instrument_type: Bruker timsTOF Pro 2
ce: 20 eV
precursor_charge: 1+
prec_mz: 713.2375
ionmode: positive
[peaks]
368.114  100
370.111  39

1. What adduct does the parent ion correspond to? [2M+Na]+
2. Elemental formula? C18H20ClN3O2
3. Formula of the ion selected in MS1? C36H40Cl2N6NaO4+
